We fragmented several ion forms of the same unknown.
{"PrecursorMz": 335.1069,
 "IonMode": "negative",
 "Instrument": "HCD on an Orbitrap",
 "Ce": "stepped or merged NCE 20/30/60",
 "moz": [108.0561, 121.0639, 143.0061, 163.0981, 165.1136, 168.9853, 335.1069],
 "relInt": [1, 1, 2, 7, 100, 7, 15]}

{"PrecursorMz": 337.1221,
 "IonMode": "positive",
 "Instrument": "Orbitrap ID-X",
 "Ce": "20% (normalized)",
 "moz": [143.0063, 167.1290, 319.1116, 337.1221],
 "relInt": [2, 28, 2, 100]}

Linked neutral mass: 336.1142 from 335.1069 as [M-H]-, 336.1148 from 337.1221 as [M+H]+
1. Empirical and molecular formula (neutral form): C16H18ClFN4O
2. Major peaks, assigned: from the [M-H]- precursor, 165.1136 C8H13N4-; 163.0981 C8H11N4-
3. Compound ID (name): 2-(2-CHLORO-6-FLUOROPHENYL)-1-[4-(5-METHYL-4H-1,2,4-TRIAZOL-3-YL)PIPERIDIN-1-YL]ETHAN-1-ONE
4. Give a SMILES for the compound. Cc1nc(C2CCN(C(=O)Cc3c(F)cccc3Cl)CC2)n[nH]1
